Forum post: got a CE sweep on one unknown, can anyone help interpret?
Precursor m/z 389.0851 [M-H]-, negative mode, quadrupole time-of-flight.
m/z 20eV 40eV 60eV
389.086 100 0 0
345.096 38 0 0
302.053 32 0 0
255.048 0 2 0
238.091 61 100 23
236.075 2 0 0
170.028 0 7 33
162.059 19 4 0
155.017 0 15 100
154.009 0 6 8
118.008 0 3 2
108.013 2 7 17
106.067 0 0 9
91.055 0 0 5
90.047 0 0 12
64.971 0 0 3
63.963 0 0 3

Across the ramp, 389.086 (C15H21N2O6S2-) is the base peak at the low end and 155.017 (C7H7O2S-) at the high end.
Question: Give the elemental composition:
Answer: C15H22N2O6S2
Question: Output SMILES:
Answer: O=S(=O)(c1ccc(C(=O)O)c(C)c1)N1CCCC(S(=O)(=O)N(C)C)C1
